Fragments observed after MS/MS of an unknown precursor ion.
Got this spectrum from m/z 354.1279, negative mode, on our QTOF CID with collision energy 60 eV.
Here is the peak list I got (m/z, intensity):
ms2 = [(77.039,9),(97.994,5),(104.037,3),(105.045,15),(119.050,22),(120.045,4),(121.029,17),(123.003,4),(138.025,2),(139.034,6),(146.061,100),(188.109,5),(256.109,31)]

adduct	[M-H]-
formula	C19H21N3O2S
smiles	O=C(Nc1nc(C2CC2)cs1)C1CCCN(C(=O)c2ccccc2)C1
